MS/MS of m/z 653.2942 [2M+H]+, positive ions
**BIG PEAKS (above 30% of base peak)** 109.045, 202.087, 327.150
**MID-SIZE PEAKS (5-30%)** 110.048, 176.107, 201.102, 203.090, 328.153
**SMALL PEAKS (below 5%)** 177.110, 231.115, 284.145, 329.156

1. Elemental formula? C19H19FN2O2
2. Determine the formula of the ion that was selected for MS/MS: C38H39F2N4O4+
3. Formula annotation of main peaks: 327.150 C19H20FN2O2+, 202.087 C12H12NO2+, 109.045 C7H6F+
4. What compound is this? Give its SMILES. C1(=O)CCCCN1c1ccc(C(=O)NCc2ccccc2F)cc1
5. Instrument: Bruker timsTOF Pro 2
6. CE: 60 eV
7. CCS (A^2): 247.7
